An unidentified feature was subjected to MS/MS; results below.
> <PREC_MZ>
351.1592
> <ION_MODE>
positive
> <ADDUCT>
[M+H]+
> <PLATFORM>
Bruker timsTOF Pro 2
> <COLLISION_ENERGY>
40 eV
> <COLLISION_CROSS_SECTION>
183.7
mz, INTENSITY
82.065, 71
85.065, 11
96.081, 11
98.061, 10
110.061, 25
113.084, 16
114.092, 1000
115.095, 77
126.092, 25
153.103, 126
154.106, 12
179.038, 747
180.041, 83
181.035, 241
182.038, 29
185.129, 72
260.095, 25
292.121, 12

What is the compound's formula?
C17H23ClN4O2
2D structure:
CNC(=O)C1(COC)CCCN1Cc1nc2ccc(Cl)cc2n1C
Which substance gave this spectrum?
1-[(6-chloro-1-methyl-1H-1,3-benzodiazol-2-yl)methyl]-2-(methoxymethyl)-N-methylpyrrolidine-2-carboxamide
